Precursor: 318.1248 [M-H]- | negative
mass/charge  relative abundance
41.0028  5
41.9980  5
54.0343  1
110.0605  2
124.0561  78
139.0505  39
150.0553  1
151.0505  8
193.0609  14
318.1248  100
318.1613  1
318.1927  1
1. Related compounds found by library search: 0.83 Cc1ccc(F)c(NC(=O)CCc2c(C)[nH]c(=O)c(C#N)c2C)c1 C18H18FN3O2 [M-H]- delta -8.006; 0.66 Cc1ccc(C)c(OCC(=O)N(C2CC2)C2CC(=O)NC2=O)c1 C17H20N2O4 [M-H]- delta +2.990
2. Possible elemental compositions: C13H23Cl2N5 (-3.1 ppm), C16H18FN3O3 (-3.6 ppm), C14H17F4N3O (+4.1 ppm), C8H20ClF2N7O2 (-4.5 ppm); 21 CHNOPSFCl formulas within 5 ppm
3. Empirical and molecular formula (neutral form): C16H18FN3O3
4. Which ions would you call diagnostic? 41.9980 = cyanate
5. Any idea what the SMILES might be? Cn1c(=O)[nH]c(C)c(CCC(=O)Nc2ccc(C)c(F)c2)c1=O
6. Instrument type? Orbitrap ID-X
7. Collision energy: NCE 20/45/60 merged
